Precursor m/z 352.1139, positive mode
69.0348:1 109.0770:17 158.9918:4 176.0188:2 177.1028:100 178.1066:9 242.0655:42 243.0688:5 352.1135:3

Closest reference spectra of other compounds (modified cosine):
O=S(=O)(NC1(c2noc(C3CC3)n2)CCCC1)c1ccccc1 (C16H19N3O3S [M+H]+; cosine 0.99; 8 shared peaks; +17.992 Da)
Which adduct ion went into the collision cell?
[M+H]+
Candidate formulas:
C11H21F4N3OS2 (+1.2 ppm), C16H18FN3O3S (+3.8 ppm), C18H16F3NO3 (-4.6 ppm); 92 CHNOPSFCl formulas within 10 ppm
Formula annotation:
C16H18FN3O3S
Which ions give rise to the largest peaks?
242.0655 C11H13FNO2S+; 158.9918 C6H4FO2S+
Which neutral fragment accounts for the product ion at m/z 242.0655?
C5H6N2O
Predicted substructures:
sulfonamide, benzene ring, aryl fluoride
Please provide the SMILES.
O=S(=O)(NC1(c2noc(C3CC3)n2)CCCC1)c1ccc(F)cc1
Instrument:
Bruker timsTOF Pro 2
Which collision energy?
20 eV
